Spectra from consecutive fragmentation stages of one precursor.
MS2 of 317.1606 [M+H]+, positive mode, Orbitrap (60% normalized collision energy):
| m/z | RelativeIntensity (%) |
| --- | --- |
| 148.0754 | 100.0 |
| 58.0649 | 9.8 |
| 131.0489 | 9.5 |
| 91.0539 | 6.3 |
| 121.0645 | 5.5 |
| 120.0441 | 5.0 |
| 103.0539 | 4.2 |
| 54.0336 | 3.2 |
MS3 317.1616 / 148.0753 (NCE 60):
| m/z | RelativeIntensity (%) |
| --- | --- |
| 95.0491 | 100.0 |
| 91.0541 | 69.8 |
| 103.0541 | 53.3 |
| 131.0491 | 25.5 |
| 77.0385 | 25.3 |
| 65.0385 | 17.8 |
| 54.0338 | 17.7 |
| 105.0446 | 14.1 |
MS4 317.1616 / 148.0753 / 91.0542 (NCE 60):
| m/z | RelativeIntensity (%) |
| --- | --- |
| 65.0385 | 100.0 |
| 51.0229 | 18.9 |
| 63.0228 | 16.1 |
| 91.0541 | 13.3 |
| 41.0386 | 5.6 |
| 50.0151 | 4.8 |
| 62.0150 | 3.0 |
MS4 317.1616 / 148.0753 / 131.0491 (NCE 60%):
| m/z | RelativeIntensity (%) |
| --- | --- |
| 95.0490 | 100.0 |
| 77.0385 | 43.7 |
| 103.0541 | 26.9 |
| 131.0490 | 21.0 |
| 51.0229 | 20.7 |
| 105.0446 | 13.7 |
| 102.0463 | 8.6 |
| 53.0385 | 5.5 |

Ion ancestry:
C16H21N4O3+, minus C7H11N3O2 gives C9H10NO+, minus C2H3NO gives C7H7+
C16H21N4O3+, minus C7H11N3O2 gives C9H10NO+, minus H3N gives C9H7O+
Formula	C16H20N4O3
Smiles	CC(=O)NC(C)(C)c1noc(C2NCCOc3ccccc32)n1
